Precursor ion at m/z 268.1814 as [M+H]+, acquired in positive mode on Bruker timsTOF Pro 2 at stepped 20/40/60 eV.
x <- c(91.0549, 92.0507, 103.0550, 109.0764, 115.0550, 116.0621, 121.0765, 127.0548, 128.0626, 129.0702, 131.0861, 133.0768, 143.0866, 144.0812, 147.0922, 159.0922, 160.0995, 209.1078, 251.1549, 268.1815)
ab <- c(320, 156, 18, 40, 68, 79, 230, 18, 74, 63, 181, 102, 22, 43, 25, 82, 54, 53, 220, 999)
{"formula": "C17H21N3", "groups": "primary amine, benzene ring, pyridine, pyrrolidine", "smiles": "C(N)C1CN(c2cc(C)ccn2)CC1c1ccccc1", "name": "1-[(3R,4R)-1-(4-methylpyridin-2-yl)-4-phenylpyrrolidin-3-yl]methanamine"}
